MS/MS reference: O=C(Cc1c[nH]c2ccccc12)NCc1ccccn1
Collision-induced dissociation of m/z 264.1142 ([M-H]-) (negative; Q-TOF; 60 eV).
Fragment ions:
78.037 6
105.045 19
116.050 100
128.050 24
130.065 8
141.048 3
205.077 2
CCS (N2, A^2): 160.8
